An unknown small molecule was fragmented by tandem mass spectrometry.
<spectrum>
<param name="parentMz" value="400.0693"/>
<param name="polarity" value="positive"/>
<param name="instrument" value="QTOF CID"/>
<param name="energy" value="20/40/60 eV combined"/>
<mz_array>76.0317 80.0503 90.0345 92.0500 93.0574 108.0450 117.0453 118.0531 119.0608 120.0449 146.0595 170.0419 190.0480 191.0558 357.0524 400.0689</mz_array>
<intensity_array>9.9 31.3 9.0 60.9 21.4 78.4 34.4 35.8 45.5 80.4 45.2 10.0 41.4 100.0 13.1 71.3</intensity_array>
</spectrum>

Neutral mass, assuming [M+H]+: 400.0693 - 1.0073 = 399.0620 Da.
Elemental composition C15H12F3N5O3S (+1.8 ppm, RDBE 11), picked from 202 formulas within 10 ppm.
Candidate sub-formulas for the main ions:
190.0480 C8H7F3NO+, loss of C7H6N4O2S
120.0449 C7H6NO+, loss of C8H7F3N4O2S
Pieces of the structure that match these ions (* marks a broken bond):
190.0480 *Nc1ccccc1OCC(F)(F)F
120.0449 *COc1ccccc1N*
These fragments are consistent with 3-(1H-1,2,3,4-tetrazol-1-yl)-N-[2-(2,2,2-trifluoroethoxy)phenyl]benzene-1-sulfonamide, C15H12F3N5O3S (O=S(=O)(Nc1ccccc1OCC(F)(F)F)c1cccc(-n2cnnn2)c1).
